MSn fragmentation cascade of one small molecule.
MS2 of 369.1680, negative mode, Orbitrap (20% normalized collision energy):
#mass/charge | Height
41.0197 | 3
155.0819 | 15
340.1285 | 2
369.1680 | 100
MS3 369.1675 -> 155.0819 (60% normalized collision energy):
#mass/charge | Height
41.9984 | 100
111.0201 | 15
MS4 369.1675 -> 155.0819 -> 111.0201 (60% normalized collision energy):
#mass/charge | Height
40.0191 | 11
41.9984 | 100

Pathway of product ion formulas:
C18H21N6O3- -(C11H10N4O)-> C7H11N2O2- -(C3H8)-> C4H3N2O2-
Question: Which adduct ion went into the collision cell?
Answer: [M-H]-
Question: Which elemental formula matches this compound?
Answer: C18H22N6O3
Question: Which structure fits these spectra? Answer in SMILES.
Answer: CCC1(CC)NC(=O)N(CC(=O)NCc2ccnc(-n3ccnc3)c2)C1=O
